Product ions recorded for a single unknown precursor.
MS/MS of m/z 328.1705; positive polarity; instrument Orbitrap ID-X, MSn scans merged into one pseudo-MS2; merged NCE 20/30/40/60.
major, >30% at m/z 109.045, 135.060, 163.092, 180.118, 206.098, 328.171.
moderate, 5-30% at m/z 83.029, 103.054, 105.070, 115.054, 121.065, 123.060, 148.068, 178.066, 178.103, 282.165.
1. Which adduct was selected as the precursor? [M+H]+
2. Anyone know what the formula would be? C20H22FNO2
3. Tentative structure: O=C(C(O)Cc1ccccc1)N1CCC(c2ccc(F)cc2)CC1
